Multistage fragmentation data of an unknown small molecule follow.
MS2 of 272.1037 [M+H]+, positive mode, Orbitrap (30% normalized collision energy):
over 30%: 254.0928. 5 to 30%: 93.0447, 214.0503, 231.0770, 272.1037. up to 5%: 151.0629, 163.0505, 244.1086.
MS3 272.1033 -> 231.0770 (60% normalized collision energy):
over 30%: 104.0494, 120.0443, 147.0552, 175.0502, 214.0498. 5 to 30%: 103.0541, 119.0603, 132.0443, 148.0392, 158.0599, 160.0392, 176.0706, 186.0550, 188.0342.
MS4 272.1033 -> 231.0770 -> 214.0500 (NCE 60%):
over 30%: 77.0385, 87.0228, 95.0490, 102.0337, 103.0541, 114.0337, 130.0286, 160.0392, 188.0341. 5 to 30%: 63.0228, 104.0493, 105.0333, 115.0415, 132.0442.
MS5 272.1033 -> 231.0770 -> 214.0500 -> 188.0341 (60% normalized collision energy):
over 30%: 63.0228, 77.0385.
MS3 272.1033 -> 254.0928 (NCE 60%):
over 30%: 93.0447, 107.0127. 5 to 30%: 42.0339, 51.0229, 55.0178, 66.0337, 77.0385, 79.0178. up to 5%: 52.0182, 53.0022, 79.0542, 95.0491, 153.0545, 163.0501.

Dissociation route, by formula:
C14H14N3O3+ -(C2H3N)-> C12H11N2O3+ -(H3N)-> C12H8NO3+ -(C2H2)-> C10H6NO3+
C14H14N3O3+ -(H2O)-> C14H12N3O2+
What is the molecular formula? C14H13N3O3
Inferred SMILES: c1c(NC(=O)c2ccnc(C)n2)ccc2c1OCCO2
